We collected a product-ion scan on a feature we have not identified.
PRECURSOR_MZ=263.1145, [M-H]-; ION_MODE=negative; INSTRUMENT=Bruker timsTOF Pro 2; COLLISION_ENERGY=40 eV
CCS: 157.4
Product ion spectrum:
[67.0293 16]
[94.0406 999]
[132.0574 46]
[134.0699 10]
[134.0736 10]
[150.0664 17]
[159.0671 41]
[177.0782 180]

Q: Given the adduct [M-H]-, what is the neutral mass? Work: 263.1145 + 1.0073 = 264.1218 Da.
Elemental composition C12H16N4O3 (-1.8 ppm, RDBE 7), picked from 13 formulas within 10 ppm.
The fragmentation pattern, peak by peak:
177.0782 C8H9N4O-, loss of C4H6O2
159.0671 C8H7N4-, loss of C4H8O3
132.0574 C7H6N3-, loss of C5H9NO3
94.0406 C4H4N3-, loss of C8H11NO3
Interpreted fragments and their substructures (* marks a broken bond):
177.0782 *N(C(=O)c1nccnc1N)C1CC1
94.0406 *c1nccnc1N
Formula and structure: C12H16N4O3; C1CC1N(CC(C)C(=O)O)C(=O)c1nccnc1N
